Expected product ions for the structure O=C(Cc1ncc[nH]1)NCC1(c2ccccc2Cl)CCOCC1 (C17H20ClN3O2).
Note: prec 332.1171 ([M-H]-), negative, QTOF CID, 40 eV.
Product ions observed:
dominant (30-100%): m/z 107.0249 [C5H3N2O-],159.0816 [C11H11O-]
intermediate (5-30%): m/z 79.0296 [C4H3N2-],81.0453 [C4H5N2-],103.0534,136.0506 [C6H6N3O-],141.0710 [C11H9-],188.1085 [C12H14NO-],195.0585 [C11H12ClO-]
minor (0-5%): m/z 157.0647 [C11H9O-],158.0619 [C10H8NO-],158.0976 [C11H12N-],170.0617 [C11H8NO-],296.1416 [C17H18N3O2-],332.1188 [C17H19ClN3O2-]
Collision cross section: 172.4
